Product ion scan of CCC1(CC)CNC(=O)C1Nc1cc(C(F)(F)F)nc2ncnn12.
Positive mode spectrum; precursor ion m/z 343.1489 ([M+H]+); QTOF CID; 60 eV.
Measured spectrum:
90.015 15
95.036 18
134.047 10
142.022 8
157.032 5
162.029 23
169.032 5
184.044 42
189.039 21
204.050 100
215.054 4
216.051 22
229.071 9
244.087 4
256.081 5
286.128 18
